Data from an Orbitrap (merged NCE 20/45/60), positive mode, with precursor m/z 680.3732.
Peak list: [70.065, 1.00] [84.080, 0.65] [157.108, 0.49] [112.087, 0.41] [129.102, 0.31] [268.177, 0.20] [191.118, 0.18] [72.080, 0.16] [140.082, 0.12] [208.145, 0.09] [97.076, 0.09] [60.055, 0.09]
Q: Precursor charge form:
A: [M+H]+
Q: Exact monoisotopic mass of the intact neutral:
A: 679.3653
Q: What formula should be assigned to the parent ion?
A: C30H50N9O9+
Q: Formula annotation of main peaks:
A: 268.177 C12H22N5O2+, 157.108 C6H13N4O+, 140.082 C6H10N3O+, 129.102 C6H13N2O+, 112.087 C5H10N3+, 84.080 C5H10N+, 72.080 C4H10N+, 70.065 C4H8N+
Q: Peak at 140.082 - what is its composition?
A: C6H10N3O+
Q: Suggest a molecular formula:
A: C30H49N9O9
Q: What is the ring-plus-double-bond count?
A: 11
Q: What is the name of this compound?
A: Thymopentin
Q: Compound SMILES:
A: CC(C)C(NC(=O)C(CC(=O)O)NC(=O)C(CCCCN)NC(=O)C(N)CCCN=C(N)N)C(=O)NC(Cc1ccc(O)cc1)C(=O)O
